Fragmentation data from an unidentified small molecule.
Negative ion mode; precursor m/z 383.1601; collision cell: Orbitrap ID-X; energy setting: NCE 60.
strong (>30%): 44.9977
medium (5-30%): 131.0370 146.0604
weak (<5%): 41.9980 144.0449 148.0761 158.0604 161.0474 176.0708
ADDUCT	[M+HCOO]-
PRECURSOR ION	C21H23N2O5-
FRAGMENTS	158.0604 C10H8NO-, 146.0604 C9H8NO-, 131.0370 C8H5NO-
FORMULA	C20H22N2O3
RDBE	11
NAME	N-{2-[3-(methylcarbamoyl)phenyl]ethyl}-3,4-dihydro-1H-2-benzopyran-5-carboxamide
SMILES	CNC(=O)c1cccc(CCNC(=O)c2cccc3c2CCOC3)c1
